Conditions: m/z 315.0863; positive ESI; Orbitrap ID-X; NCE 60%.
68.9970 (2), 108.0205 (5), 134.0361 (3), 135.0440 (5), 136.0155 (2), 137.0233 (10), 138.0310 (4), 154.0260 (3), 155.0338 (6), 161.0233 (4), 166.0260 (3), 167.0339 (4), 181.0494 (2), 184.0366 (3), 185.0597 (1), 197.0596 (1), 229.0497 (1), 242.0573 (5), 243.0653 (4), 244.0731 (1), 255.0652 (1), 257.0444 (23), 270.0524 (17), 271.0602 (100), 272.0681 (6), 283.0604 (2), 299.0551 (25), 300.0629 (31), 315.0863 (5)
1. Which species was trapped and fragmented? [M+H]+
2. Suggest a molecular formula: C17H14O6
3. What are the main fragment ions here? 300.0629 C16H12O6+; 299.0551 C16H11O6+; 271.0602 C15H11O5+; 270.0524 C15H10O5+; 257.0444 C14H9O5+
4. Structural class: Phenylpropanoids and polyketides > Flavonoids
5. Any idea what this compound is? 5,7-Dimethoxyluteolin
6. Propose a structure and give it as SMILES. COc1cc(OC)c2c(=O)cc(-c3ccc(O)c(O)c3)oc2c1
